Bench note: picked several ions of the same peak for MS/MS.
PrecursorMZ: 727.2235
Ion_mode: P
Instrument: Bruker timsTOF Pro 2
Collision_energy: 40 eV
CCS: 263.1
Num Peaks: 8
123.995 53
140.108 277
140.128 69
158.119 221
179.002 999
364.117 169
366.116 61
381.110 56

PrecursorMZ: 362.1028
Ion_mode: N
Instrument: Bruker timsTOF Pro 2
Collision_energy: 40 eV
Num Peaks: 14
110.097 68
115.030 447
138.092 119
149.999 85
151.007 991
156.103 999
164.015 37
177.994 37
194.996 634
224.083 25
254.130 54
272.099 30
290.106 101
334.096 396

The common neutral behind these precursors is 363.1081 from 727.2235 as [2M+H]+, 363.1101 from 362.1028 as [M-H]-.
Q: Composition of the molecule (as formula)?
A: C16H18ClN5O3
Q: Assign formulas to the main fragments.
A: from the [2M+H]+ precursor, 364.117 C16H19ClN5O3+; 158.119 C8H16NO2+; 140.108 C8H14NO+; 123.995 C6H3ClN+
Q: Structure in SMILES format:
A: O=C(O)CCC1CCCCN1C(=O)c1ccc(-n2cnnn2)cc1Cl
Q: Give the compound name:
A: 3-{1-[2-chloro-4-(1H-1,2,3,4-tetrazol-1-yl)benzoyl]piperidin-2-yl}propanoic acid
